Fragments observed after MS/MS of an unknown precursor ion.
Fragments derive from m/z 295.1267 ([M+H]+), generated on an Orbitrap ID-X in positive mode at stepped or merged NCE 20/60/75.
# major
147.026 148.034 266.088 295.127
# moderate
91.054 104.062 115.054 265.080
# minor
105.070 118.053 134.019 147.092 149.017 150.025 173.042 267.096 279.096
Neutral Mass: 294.1191
Precursor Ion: C18H19N2S+
Fragments: 266.088 C16H14N2S+; 265.080 C16H13N2S+; 104.062 C8H8+; 91.054 C7H7+
Formula: C18H18N2S
Rdbe: 11
Class: Thiazoles
Groups: benzene ring, pyridine, thiazole
Name: Fatostatin
Smiles: CCCc1cc(-c2nc(-c3ccc(C)cc3)cs2)ccn1
